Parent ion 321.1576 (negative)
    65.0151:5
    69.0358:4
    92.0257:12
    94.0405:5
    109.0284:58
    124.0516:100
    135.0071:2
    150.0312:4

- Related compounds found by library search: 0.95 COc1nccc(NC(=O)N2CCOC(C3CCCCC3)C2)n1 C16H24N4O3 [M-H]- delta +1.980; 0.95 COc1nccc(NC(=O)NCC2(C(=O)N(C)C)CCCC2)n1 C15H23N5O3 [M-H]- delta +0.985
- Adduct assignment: [M-H]-
- Candidate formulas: C15H22N4O4 (+2.4 ppm), C10H23ClN8O2 (+5.0 ppm), C9H23N8O3P (+5.6 ppm), C16H23FN4S (+6.6 ppm), C12H23F5N2O2 (-9.6 ppm); 27 CHNOPSFCl formulas within 10 ppm
- What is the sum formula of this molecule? C15H22N4O4
- What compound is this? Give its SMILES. COc1nccc(NC(=O)N2CC(C)OC3(CCOCC3)C2)n1
- Name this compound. N-(2-methoxypyrimidin-4-yl)-2-methyl-1,9-dioxa-4-azaspiro[5.5]undecane-4-carboxamide
- MS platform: Bruker timsTOF Pro 2
- Collision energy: 60 eV
- CCS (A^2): 179.6
